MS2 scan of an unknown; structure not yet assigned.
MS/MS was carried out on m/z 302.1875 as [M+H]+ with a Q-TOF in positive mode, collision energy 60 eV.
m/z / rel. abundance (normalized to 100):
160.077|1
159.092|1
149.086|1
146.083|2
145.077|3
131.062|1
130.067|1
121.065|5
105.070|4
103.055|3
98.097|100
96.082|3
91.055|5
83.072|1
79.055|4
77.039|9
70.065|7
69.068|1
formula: C17H23N3O2
smiles: Cc1cc(C)cc(OCc2noc(CN(C)C3CCC3)n2)c1
name: N-({3-[(3,5-dimethylphenoxy)methyl]-1,2,4-oxadiazol-5-yl}methyl)-N-methylcyclobutanamine
